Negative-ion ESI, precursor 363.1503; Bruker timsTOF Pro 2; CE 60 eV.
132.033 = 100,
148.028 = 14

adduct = [M-H]-
candidate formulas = C17H22ClFN6 (-0.8 ppm), C17H24N4O3S (+1.8 ppm), C20H26FO3P (-7.6 ppm), C16H29Cl2F3O (+7.7 ppm), C13H26F2O9 (+8.5 ppm); 76 CHNOPSFCl formulas within 10 ppm
formula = C17H24N4O3S
fragments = 132.033 C7H4N2O-
smiles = c12cc(S(=O)(=O)N3CCN(C4CCCCC4)CC3)ccc1[nH]c(=O)[nH]2
